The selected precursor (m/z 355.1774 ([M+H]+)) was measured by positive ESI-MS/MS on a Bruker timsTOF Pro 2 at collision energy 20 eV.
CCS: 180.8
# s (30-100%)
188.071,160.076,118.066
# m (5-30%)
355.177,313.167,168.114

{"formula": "C19H22N4O3", "smiles": "CC(=O)N1c2ccccc2CC1C(=O)N1CCN(Cc2ccon2)CC1", "name": "1-[(2S)-2-{4-[(1,2-oxazol-3-yl)methyl]piperazine-1-carbonyl}-2,3-dihydro-1H-indol-1-yl]ethan-1-one"}
